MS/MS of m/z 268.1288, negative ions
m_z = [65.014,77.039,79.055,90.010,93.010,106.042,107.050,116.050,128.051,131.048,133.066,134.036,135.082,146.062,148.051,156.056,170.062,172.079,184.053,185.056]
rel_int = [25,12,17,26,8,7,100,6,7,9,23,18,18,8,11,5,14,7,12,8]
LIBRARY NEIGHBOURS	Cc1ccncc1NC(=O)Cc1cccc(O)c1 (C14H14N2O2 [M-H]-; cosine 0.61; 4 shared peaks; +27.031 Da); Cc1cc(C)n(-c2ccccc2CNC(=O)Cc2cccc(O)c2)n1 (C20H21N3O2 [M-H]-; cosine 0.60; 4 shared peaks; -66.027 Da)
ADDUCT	[M-H]-
FORMULA	C13H17F2N3O
FRAGMENTS	134.036 C6H4N3O-, 107.050 C7H7O-, 79.055 C6H7-
SMILES	Cc1[nH]nc(C(F)F)c1NC(=O)C1C2CCCCC21
INSTRUMENT	Bruker timsTOF Pro 2
COLLISION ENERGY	60 eV
CCS	172.1
